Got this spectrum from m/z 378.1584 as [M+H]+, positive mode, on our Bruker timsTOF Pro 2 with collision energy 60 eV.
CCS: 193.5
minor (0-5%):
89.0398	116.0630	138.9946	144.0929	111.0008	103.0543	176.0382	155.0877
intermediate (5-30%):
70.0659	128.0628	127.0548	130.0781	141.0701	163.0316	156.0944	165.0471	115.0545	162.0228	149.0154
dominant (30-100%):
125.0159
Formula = C19H24ClN3O3
Smiles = O=C(NCC1(c2cccc(Cl)c2)CCOCC1)N1CC(=O)N(C2CC2)C1
Name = N-{[4-(3-chlorophenyl)oxan-4-yl]methyl}-3-cyclopropyl-4-oxoimidazolidine-1-carboxamide
